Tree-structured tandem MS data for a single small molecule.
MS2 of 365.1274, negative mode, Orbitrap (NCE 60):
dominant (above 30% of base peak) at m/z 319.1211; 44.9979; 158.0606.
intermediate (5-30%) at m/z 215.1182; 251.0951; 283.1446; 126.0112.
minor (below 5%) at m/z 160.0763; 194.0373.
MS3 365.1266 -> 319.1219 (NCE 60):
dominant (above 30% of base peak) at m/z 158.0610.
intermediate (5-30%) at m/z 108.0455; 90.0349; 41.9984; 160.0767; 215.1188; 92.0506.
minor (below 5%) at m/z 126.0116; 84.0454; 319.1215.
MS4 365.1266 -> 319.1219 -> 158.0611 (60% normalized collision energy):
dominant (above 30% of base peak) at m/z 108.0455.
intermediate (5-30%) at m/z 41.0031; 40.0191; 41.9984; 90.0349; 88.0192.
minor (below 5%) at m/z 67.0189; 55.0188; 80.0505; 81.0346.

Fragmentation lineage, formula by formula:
C18H22ClN2O4- -(CH2O2)-> C17H20ClN2O2- -(C7H12ClNO)-> C10H8NO-
ADDUCT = [M+HCOO]-
FORMULA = C17H21ClN2O2
SMILES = O=C(NC1CCCCC1)c1cc(NC(=O)C2CC2)ccc1Cl
